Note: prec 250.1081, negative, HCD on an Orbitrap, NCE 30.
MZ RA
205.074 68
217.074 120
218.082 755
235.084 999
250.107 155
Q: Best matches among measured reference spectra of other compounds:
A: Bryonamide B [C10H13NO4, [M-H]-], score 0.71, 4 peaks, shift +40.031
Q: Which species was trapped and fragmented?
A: [M-H]-
Q: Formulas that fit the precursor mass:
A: C11H19F2NOS (-0.7 ppm), C13H17NO4 (-1.5 ppm), C7H18N5O3P (+2.6 ppm); 5 CHNOPSFCl formulas within 5 ppm
Q: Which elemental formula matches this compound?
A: C13H17NO4
Q: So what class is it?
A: Benzenoids > Benzene and substituted derivatives > Benzoic acids and derivatives
Q: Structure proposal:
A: C=CCc1cc(OC)c(O)c(C(=O)NCCO)c1
Q: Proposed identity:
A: Alibendol
